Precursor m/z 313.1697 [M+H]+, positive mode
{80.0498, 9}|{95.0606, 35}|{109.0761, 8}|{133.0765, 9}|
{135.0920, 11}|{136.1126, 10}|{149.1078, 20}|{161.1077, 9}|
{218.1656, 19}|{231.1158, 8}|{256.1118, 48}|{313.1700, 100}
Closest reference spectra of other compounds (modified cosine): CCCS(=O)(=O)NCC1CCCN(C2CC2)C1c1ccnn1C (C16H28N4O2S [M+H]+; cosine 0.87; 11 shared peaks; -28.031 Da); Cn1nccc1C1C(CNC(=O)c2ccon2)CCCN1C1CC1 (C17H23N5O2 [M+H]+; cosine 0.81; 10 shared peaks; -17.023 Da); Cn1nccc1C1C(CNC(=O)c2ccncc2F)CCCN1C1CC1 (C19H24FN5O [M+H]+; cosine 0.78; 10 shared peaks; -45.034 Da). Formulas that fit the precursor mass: C15H30Cl2O2 (+0.4 ppm), C14H24N4O2S (+1.4 ppm), C19H21FN2O (-4.4 ppm), C10H20N10S (+10.0 ppm); 28 CHNOPSFCl formulas within 10 ppm. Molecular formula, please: C14H24N4O2S. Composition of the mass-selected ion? C14H25N4O2S+. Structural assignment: Cn1nccc1C1C(CNS(C)(=O)=O)CCCN1C1CC1. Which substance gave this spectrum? N-{[(2R,3S)-1-cyclopropyl-2-(1-methyl-1H-pyrazol-5-yl)piperidin-3-yl]methyl}methanesulfonamide. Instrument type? Bruker timsTOF Pro 2. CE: stepped 20/40/60 eV. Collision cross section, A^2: 167.9.
